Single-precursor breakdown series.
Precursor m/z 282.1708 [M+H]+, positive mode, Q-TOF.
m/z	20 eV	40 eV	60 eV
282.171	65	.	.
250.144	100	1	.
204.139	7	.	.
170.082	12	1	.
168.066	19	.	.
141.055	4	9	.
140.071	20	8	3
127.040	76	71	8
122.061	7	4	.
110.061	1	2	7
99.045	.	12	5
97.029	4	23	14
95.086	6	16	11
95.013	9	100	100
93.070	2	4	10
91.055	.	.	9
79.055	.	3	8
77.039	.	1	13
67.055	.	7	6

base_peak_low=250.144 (C14H20NO3+); base_peak_high=95.013 (C5H3O2+)
What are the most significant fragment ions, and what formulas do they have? 250.144 C14H20NO3+, 170.082 C8H12NO3+, 168.066 C8H10NO3+, 140.071 C7H10NO2+, 127.040 C6H7O3+, 99.045 C5H7O2+, 97.029 C5H5O2+, 95.086 C7H11+
Molecular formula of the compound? C15H23NO4
Inferred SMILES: N1(C(=O)C2(C(=O)OC)CC2)CCOCC(C2CCC2)C1
